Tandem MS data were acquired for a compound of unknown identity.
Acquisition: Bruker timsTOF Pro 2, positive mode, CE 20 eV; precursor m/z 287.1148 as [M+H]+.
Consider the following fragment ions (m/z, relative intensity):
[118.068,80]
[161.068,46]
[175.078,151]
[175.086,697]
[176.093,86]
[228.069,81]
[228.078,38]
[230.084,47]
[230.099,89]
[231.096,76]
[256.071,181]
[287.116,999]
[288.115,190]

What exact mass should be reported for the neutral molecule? 286.1066
Deduce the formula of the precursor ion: C14H15N4O3+
Determine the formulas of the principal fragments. 256.071 C13H10N3O3+, 228.078 C12H10N3O2+, 118.068 C8H8N+
Annotate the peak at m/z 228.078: C12H10N3O2+
Neutral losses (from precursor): CH5N (methylamine) to 256.071
From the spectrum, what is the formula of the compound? C14H14N4O3
Equivalents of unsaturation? 10
functional_groups: amide; lactam; pyridine
Any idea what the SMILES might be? c1ccc(C2C(NC(=O)c3ccon3)CC(=O)N2C)cn1
Substance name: N-[(2S,3R)-1-methyl-5-oxo-2-(pyridin-3-yl)pyrrolidin-3-yl]-1,2-oxazole-3-carboxamide
